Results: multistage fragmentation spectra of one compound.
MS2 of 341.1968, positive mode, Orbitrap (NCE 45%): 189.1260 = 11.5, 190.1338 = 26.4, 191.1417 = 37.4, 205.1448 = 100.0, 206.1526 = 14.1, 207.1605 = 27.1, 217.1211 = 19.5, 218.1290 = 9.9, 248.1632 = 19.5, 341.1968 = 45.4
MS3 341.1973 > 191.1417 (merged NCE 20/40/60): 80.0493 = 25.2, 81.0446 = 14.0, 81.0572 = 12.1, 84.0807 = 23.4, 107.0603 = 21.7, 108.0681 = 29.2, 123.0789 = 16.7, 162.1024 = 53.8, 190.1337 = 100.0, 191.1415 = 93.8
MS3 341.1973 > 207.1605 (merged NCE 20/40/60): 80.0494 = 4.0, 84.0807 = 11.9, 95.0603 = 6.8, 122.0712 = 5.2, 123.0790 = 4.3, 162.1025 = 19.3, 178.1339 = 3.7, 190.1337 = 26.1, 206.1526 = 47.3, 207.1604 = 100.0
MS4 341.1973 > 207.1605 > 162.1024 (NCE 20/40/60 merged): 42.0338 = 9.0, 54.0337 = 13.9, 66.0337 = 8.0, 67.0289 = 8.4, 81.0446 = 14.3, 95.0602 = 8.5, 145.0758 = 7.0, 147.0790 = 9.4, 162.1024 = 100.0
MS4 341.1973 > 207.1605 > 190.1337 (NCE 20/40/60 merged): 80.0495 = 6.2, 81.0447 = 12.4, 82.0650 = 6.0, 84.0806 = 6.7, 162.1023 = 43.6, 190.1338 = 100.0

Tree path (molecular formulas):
C19H25N4O2+ -(C8H8NO2)-> C11H17N3+
C19H25N4O2+ -(C8H6O2)-> C11H19N4+ -(C2H7N)-> C9H12N3+
C19H25N4O2+ -(C8H6O2)-> C11H19N4+ -(H3N)-> C11H16N3+
Q: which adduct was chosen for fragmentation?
[M+H]+
Molecular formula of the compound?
C19H24N4O2
Structure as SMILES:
Cc1cc(CNC(=O)COc2ccccc2)nc(N2CCCCC2)n1
